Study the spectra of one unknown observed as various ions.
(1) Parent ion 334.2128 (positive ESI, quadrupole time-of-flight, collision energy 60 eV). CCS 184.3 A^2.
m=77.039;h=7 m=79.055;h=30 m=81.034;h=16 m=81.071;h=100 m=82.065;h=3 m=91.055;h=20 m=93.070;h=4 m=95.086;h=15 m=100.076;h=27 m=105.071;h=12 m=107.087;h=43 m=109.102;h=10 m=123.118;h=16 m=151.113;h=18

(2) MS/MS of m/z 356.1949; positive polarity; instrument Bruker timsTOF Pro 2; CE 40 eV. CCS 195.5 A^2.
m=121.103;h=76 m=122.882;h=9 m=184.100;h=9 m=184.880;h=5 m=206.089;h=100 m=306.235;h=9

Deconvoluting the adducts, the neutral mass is 333.2055 from 334.2128 as [M+H]+, 333.2057 from 356.1949 as [M+Na]+.
- Formula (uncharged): C18H27N3O3
- Annotate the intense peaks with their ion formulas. from the [M+Na]+ precursor, 206.089 C8H13N3NaO2+, 121.103 C9H13+
- Top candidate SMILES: Cc1noc(C2C(C)OCCN2C(=O)C=C2CCC(C)(C)CC2)n1
